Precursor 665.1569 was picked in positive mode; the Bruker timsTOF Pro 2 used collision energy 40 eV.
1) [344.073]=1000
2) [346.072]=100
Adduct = [2M+Na]+
Formula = C16H16FNO3S
Rdbe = 9
